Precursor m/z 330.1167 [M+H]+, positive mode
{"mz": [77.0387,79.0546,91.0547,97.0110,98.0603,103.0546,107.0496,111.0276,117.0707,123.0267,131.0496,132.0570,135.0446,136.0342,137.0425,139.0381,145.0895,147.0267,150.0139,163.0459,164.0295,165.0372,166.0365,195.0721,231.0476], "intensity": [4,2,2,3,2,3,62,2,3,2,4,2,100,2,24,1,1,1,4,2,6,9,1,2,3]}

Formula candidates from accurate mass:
C18H19NO3S (+2.6 ppm), C8H17F2N7O3S (+3.8 ppm), C16H16FN5S (-4.9 ppm), C14H23Cl2F2NO (-9.3 ppm), C15H21Cl2N3O (+9.9 ppm); 56 CHNOPSFCl formulas within 10 ppm
What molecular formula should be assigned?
C18H19NO3S
List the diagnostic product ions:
77.0387 = phenyl
How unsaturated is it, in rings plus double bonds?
10
Identify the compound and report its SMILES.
Cc1ccsc1C1CC1C(=O)N(C)Cc1ccc(C(=O)O)cc1
MS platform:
Bruker timsTOF Pro 2
Collision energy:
40 eV
Collision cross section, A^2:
178.7
